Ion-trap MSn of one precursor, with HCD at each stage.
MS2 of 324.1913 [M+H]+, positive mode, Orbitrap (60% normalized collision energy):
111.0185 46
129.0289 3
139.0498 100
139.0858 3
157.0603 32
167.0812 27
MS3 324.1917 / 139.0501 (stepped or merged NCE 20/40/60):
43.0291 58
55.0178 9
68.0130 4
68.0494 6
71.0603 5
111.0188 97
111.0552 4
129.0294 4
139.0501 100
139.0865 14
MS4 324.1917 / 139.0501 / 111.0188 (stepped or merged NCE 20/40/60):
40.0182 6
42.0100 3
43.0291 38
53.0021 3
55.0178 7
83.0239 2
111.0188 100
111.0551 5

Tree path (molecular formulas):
C16H26N3O4+, minus C10H19NO2 gives C6H7N2O2+, minus C2H4 gives C4H3N2O2+
Formula	C16H25N3O4
Smiles	CCOC(=O)C1CCN(C(=O)c2cn(CC)nc2OCC)CC1
